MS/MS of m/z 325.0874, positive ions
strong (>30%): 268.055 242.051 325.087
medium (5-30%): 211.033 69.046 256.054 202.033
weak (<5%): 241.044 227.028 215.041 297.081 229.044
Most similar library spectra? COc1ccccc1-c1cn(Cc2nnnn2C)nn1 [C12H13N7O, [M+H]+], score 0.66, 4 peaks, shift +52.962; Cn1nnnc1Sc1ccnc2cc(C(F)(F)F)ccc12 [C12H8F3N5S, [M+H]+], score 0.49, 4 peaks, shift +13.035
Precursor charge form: [M+H]+
Which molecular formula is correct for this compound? C15H12N6OS
Major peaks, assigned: 241.044 C13H9N2OS+, 211.033 C12H7N2S+
In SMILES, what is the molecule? Cn1nnnc1Cn1cnc2cc(-c3ccccc3)sc2c1=O
Which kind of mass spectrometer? Bruker timsTOF Pro 2
Energy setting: 20 eV
CCS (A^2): 179.8
